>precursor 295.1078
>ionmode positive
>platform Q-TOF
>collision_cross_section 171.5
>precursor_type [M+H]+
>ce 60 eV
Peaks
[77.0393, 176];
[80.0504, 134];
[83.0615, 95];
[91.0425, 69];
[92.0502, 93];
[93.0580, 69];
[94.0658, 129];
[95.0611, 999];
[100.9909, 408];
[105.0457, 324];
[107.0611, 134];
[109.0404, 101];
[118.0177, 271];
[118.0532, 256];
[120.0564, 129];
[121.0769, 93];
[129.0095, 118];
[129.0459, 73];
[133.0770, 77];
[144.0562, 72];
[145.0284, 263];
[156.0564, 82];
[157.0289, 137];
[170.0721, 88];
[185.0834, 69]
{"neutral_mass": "294.0996", "formula": "C12H15ClN6O", "precursor_ion": "C12H16ClN6O+", "fragments": "145.0284 C4H6ClN4+; 118.0532 C7H6N2+; 95.0611 C5H7N2+", "smiles": "Cn1cc(C2OCCC2Nc2ncnc(N)c2Cl)cn1"}
